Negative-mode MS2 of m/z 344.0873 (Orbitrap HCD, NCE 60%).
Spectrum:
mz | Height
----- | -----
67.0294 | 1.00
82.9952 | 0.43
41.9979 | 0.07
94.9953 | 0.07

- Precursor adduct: [M-H]-
- Possible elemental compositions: C17H16FN3O2S (-0.4 ppm), C9H18ClF2N7OS (-1.3 ppm), C9H20FN5O4S2 (+1.5 ppm), C13H19ClF3NO4 (-2.6 ppm), C12H16F5N3OS (+3.3 ppm); 42 CHNOPSFCl formulas within 5 ppm
- What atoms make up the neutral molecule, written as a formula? C17H16FN3O2S
- Diagnostic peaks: 41.9979 = cyanate
- In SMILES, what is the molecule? COc1ccc(C(=O)NCC(c2cccs2)n2cccn2)cc1F
